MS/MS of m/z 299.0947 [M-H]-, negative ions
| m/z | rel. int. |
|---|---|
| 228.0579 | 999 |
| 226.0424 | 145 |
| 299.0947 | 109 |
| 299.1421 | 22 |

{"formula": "C17H17ClN2O", "fragments": "228.0579 C14H11ClN-; 226.0424 C14H9ClN-", "rdbe": "10", "smiles": "CCN=C1Nc2ccc(Cl)cc2C(C)(c2ccccc2)O1", "name": "6-chloro-N-ethyl-4-methyl-4-phenyl-3,1-benzoxazin-2-amine", "instrument": "Orbitrap ID-X", "collision_energy": "15% (normalized)"}
